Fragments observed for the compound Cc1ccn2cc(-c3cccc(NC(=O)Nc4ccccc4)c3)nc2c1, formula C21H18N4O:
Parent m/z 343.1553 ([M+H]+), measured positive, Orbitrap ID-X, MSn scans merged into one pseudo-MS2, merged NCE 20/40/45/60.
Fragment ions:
65.0385 10
92.0494 7 C6H6N+
93.0572 5 C6H7N+
106.0650 3
110.0600 13
132.0443 8
207.0792 3
208.0996 2 C14H12N2+
217.0635 4
224.1183 9 C14H14N3+
232.0870 4 C15H10N3+
235.0741 4 C14H9N3O+
249.0897 3 C15H11N3O+
250.0975 100 C15H12N3O+
343.1547 36 C21H19N4O+
